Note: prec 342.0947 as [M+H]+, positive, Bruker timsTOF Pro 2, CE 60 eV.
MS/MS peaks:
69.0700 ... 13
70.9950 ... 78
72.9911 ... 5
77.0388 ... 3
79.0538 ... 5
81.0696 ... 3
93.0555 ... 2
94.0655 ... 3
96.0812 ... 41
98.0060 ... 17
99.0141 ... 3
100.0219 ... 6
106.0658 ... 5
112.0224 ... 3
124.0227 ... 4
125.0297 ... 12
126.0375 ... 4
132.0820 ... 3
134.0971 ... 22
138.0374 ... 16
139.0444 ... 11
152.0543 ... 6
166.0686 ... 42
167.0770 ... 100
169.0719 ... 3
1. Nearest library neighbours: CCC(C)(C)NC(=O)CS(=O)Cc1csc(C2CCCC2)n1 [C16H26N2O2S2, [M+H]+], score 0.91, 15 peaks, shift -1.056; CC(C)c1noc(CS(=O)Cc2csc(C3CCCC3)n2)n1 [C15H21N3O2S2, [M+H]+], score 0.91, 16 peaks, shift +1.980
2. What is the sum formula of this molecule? C14H19N3O3S2
3. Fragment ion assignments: 167.0770 C9H13NS+; 166.0686 C9H12NS+; 152.0543 C8H10NS+; 138.0374 C7H8NS+; 125.0297 C6H7NS+; 100.0219 C4H6NS+; 98.0060 C4H4NS+; 69.0700 C5H9+
4. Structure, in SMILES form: Cc1noc(C(C)S(=O)(=O)Cc2csc(C3CCCC3)n2)n1
5. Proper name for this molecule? 5-{1-[(2-cyclopentyl-1,3-thiazol-4-yl)methanesulfonyl]ethyl}-3-methyl-1,2,4-oxadiazole
